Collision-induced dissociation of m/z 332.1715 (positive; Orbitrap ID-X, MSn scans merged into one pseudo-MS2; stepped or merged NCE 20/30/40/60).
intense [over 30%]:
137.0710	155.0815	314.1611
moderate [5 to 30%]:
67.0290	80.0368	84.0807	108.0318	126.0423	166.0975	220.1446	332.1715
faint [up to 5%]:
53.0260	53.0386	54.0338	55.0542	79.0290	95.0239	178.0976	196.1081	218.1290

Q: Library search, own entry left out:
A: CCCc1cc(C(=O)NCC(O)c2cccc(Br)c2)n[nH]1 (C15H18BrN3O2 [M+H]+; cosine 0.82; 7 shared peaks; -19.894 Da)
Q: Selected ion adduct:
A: [M+H]+
Q: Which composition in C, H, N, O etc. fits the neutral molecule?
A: C16H21N5O3
Q: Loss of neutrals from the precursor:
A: H2O (water) to 314.1611
Q: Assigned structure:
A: CCCc1cc(C(=O)N2CCC(n3cc(C(=O)O)cn3)CC2)n[nH]1
